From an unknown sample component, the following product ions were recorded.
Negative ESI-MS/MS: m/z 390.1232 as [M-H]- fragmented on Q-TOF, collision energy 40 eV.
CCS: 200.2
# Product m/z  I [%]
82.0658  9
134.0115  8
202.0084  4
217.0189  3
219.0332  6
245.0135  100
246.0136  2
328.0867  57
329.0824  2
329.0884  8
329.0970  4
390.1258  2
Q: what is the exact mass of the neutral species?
391.1299
Precursor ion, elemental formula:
C19H21ClN3O4-
Fragment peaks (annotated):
328.0867 C17H15ClN3O2-, 245.0135 C12H6ClN2O2-, 219.0332 C11H8ClN2O-, 202.0084 C11H5ClNO-, 82.0658 C5H8N-
Identify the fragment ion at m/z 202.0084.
C11H5ClNO-
Determine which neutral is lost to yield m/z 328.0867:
C2H6O2
Best-fit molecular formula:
C19H22ClN3O4
Double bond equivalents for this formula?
10
Structural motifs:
alcohol; urea; benzene ring; pyridine; piperidine; aryl chloride
Annotated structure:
c1(Cl)ccccc1Oc1cc(NC(=O)N2CCCC(OCCO)C2)ccn1
